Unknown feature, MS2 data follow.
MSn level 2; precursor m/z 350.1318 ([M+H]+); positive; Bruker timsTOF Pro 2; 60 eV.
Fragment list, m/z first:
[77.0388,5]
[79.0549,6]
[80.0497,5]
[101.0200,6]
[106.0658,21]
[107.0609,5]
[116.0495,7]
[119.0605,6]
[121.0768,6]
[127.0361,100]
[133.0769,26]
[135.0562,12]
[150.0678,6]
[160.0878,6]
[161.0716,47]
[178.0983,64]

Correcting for [M+H]+, the parent compound comes out at 350.1318 - 1.0073 = 349.1245 Da.
The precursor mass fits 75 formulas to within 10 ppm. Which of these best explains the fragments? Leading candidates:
C12H15N9O4 -0.5 ppm, 100%
C14H18F3N3O4 -1.2 ppm, 100%
C17H17F2N3O3 +2.1 ppm, 100%
C10H20N7O5P -5.2 ppm, 100%
Coverage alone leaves C17H17F2N3O3 and C12H15N9O4 tied. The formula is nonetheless C17H17F2N3O3 (+2.1 ppm, RDBE 10).
Fragment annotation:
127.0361 C7H5F2+, loss of C10H13N3O3
119.0605 C7H7N2+, loss of C10H11F2NO3
116.0495 C8H6N+, loss of C9H12F2N2O3
107.0609 C6H7N2+, loss of C11H11F2NO3
80.0497 C5H6N+, loss of C12H12F2N2O3
77.0388 C6H5+, loss of C11H13F2N3O3; phenyl
Which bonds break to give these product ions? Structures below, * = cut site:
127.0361 *Cc1ccc(F)cc1F
80.0497 *C1CCCCN1*
Compound: 5-{1-[2-(2,4-difluorophenyl)acetyl]piperidin-2-yl}-1H-pyrazole-4-carboxylic acid. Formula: C17H17F2N3O3. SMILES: C1CCC(c2[nH]ncc2C(=O)O)N(C(=O)Cc2ccc(F)cc2F)C1.
